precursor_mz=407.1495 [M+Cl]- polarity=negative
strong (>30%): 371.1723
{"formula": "C19H24N4O4", "precursor_ion": "C19H24ClN4O4-", "fragments": "371.1723 C19H23N4O4-", "neutral_losses": "ClH (hydrogen chloride) to 371.1723", "smiles": "CC(C)C(NC(=O)c1ccccc1)C(=O)NCc1cc(=O)n(C)c(=O)n1C", "instrument": "Orbitrap ID-X", "collision_energy": "20% (normalized)"}
